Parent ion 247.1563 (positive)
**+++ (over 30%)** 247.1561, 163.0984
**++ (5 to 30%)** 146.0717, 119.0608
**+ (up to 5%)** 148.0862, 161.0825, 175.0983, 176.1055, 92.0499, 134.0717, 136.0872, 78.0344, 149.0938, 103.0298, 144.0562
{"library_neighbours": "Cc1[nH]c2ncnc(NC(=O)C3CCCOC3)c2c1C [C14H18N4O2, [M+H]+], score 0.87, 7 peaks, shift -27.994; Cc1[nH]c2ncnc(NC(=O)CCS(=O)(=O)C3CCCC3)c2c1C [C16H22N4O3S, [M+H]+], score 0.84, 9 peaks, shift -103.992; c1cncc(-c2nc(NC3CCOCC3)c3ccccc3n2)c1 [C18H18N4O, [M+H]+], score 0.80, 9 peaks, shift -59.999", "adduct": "[M+H]+", "neutral_mass": "246.1481", "candidate_formulas": "C11H23N2O2P (-2.8 ppm), C13H18N4O (+3.9 ppm), C12H22O5 (+9.3 ppm); 8 CHNOPSFCl formulas within 10 ppm", "formula": "C13H18N4O", "precursor_ion": "C13H19N4O+", "groups": "pyrimidine", "smiles": "c12c(N)ncnc1n(CC1CCCO1)c(C)c2C", "name": "5,6-dimethyl-7-[(oxolan-2-yl)methyl]-7H-pyrrolo[2,3-d]pyrimidin-4-amine", "instrument": "Bruker timsTOF Pro 2", "collision_energy": "20/40/60 eV combined", "ccs": "157.4"}
